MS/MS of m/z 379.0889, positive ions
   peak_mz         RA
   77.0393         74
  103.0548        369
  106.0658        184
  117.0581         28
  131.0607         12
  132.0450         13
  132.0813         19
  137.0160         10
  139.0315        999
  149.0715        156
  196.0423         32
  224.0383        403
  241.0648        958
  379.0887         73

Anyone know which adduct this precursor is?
[M+H]+
What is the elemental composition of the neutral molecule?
C18H19ClN2O3S
Product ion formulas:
224.0383 C10H10NO3S+, 139.0315 C8H8Cl+, 103.0548 C8H7+
Groups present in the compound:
amide; aniline nitrogen; sulfonamide; benzene ring; aryl chloride
Give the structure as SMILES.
O=S1(=O)CCCN1c1cccc(C(=O)NC(C)c2ccc(Cl)cc2)c1
Which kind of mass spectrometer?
Bruker timsTOF Pro 2
Energy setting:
20/40/60 eV combined
CCS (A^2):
189.9
